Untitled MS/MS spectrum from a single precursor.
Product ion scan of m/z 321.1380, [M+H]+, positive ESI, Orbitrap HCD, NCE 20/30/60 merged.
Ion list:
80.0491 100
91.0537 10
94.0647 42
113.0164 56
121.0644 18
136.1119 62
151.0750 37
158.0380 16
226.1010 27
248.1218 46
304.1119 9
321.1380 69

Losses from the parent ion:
H3N (ammonia) to 304.1119
Deduce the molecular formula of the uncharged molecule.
C15H20N4O2S
Any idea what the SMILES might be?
CC(C)CC(C(=O)Nc1nc(CC(N)=O)cs1)n1cccc1
